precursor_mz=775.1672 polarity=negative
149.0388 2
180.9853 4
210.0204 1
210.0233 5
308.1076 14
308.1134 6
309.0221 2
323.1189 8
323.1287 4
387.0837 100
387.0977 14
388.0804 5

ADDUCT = [2M-H]-
NEUTRAL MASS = 388.0875
FORMULA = C14H20N4O5S2
FRAGMENTS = 308.1076 C14H18N3O3S-; 210.0233 C9H8NO3S-
GROUPS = sulfone; tertiary amine; sulfonamide; benzene ring; piperazine
NAME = 4-{[5-(ethanesulfonyl)-1,3-benzoxazol-2-yl]methyl}piperazine-1-sulfonamide
SMILES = CCS(=O)(=O)c1ccc2oc(CN3CCN(S(N)(=O)=O)CC3)nc2c1
INSTRUMENT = Bruker timsTOF Pro 2
COLLISION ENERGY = 40 eV
CCS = 256.3
